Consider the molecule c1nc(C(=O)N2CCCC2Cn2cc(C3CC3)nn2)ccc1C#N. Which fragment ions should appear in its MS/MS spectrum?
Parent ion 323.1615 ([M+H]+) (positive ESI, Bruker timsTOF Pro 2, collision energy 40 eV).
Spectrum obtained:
strong (>30%): 103.0297 [C6H3N2+] 131.0245 [C7H3N2O+] 214.0981 [C12H12N3O+]
medium (5-30%): 110.0606 [C6H8NO+] 121.0403 [C6H5N2O+] 186.1032 [C11H12N3+]
weak (<5%): 149.0353 160.0512 [C8H6N3O+]
CCS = 179.0
